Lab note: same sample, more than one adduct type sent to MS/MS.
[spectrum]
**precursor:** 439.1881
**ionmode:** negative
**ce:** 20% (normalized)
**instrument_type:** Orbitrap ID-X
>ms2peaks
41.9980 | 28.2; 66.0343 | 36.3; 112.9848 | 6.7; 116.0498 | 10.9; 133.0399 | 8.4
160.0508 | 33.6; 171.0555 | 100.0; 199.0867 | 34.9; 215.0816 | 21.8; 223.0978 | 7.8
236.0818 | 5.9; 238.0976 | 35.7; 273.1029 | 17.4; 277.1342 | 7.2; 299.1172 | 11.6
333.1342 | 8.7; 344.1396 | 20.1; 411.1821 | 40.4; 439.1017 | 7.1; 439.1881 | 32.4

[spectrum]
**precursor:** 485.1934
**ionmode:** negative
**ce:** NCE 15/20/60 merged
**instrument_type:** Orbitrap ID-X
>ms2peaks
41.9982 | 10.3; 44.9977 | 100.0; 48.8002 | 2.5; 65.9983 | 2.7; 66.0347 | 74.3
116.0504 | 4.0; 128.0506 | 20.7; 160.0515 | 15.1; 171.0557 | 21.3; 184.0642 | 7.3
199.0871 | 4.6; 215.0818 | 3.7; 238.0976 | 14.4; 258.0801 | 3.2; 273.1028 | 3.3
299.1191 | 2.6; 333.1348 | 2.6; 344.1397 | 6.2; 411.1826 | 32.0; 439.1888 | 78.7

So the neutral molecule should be 440.1954 from 439.1881 as [M-H]-, 440.1952 from 485.1934 as [M+HCOO]-.
Formula	C25H24N6O2
Fragments	from the [M+HCOO]- precursor, 439.1888 C25H23N6O2-, 171.0557 C10H7N2O-, 160.0515 C8H6N3O-, 128.0506 C9H6N-, 66.0347 C4H4N-
Smiles	c12cc(OC)ccc1[nH]cc2CCNC(=O)c1nnn(Cc2ccccc2)c1-n1cccc1
